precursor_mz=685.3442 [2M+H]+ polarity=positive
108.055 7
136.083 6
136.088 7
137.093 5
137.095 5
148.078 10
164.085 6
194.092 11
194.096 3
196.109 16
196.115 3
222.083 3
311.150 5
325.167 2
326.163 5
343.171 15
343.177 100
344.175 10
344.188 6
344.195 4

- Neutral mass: 342.1692
- Suggest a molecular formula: C18H22N4O3
- Functional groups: ester; amide; methoxy; benzene ring
- Annotation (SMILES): COC(=O)C1CCc2nnc(C(=O)Nc3ccc(C)c(C)c3)n2CC1
- Which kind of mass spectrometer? Bruker timsTOF Pro 2
- Energy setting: 60 eV
- Collision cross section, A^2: 278.6
